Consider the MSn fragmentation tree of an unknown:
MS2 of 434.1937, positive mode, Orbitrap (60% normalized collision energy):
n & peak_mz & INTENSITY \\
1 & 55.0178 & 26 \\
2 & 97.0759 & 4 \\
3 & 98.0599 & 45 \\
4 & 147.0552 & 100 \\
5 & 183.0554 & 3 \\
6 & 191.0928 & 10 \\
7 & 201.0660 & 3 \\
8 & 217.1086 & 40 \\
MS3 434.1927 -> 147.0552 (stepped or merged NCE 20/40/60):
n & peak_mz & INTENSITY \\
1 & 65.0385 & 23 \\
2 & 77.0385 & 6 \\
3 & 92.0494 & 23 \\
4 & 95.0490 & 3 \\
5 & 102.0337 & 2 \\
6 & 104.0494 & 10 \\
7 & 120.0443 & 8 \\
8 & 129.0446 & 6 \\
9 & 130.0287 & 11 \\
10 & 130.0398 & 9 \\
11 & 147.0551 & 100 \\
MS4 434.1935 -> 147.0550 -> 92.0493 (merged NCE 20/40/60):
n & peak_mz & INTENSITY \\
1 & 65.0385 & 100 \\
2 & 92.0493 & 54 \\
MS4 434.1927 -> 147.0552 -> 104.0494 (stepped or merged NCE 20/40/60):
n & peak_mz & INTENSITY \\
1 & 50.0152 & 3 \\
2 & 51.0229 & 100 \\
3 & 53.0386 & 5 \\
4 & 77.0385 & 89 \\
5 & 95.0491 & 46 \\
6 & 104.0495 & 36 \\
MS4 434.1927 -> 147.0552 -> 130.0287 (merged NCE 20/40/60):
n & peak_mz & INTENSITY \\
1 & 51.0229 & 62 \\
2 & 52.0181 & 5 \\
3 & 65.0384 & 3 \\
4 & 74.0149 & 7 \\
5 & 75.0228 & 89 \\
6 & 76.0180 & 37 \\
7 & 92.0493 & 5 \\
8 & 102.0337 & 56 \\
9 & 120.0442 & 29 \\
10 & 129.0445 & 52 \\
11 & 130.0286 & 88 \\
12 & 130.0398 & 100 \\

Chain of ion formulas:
C22H24N7O3+ -(C14H17N5O2)-> C8H7N2O+ -(C2HNO)-> C6H6N+
C22H24N7O3+ -(C14H17N5O2)-> C8H7N2O+ -(CHNO)-> C7H6N+
C22H24N7O3+ -(C14H17N5O2)-> C8H7N2O+ -(H3N)-> C8H4NO+
Ionized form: [M+H]+
Neutral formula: C22H23N7O3
Please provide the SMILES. Cc1cc(C)n(-c2ccc(=O)n(CCNC(=O)CCn3cnc4ccccc4c3=O)n2)n1
